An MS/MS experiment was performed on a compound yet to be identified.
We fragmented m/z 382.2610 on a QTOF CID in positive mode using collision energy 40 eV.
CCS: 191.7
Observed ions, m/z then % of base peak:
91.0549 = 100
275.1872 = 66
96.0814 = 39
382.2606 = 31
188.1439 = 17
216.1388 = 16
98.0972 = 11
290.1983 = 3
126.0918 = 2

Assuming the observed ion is [M+H]+, M is 382.2610 - 1.0073 = 381.2537 Da.
The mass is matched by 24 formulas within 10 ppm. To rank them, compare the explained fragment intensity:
C19H32FN5O2 -0.7 ppm, 100%
C20H36N3O2P -2.1 ppm, 100%
C22H31N5O +2.3 ppm, 100%
C19H35N5OS -6.6 ppm, 100%
C22H36FNOS +9.3 ppm, 100%
Parsimony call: C22H31N5O (+2.3 ppm, RDBE 10) beats C19H32FN5O2, which covers the fragments equally but needs more heteroatom kinds.
Which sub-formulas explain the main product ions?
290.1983 C15H24N5O+, loss of toluene (C7H8)
275.1872 C15H23N4O+, loss of C7H9N
216.1388 C14H18NO+, loss of C8H14N4
188.1439 C13H18N+, loss of C9H14N4O
98.0972 C6H12N+, loss of C16H20N4O
96.0814 C6H10N+, loss of C16H22N4O
91.0549 C7H7+, loss of C15H25N5O; benzyl/tropylium
Pieces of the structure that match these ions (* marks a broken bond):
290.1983 *N1CCC(C)(C(=O)N2CCC(Cn3cncn3)CC2)CC1
275.1872 *CCC(C)(CC*)C(=O)N1CCC(Cn2cncn2)CC1
216.1388 *C(=O)C1(C)CCN(Cc2ccccc2)CC1
188.1439 *C1(C)CCN(Cc2ccccc2)CC1
Solution: 1-benzyl-4-methyl-4-{4-[(1H-1,2,4-triazol-1-yl)methyl]piperidine-1-carbonyl}piperidine (C22H31N5O), SMILES n1cnn(CC2CCN(C(=O)C3(C)CCN(Cc4ccccc4)CC3)CC2)c1.
Be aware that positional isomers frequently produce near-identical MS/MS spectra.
